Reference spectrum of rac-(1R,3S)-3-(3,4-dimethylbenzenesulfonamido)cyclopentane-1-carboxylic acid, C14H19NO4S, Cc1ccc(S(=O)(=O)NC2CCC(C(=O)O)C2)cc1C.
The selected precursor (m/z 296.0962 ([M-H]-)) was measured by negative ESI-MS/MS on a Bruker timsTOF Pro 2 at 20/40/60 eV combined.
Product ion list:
above 30% of base peak: m/z 184.044	296.096
5-30%: m/z 120.082	252.106
below 5%: m/z 78.973	79.980	111.044
